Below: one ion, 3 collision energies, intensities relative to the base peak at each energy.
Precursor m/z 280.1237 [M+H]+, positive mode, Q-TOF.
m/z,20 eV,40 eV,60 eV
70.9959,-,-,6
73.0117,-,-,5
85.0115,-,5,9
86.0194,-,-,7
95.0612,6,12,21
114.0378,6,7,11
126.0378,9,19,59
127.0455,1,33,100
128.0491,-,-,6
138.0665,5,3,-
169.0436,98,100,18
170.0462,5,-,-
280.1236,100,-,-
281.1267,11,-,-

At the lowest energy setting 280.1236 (C12H18N5OS+) is the base peak; at the highest, 127.0455 (C6H9NS+) is.
What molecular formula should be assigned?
C12H17N5OS
Write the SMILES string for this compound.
Cc1nc(C)c(CNC(=O)NCc2cnn(C)c2)s1
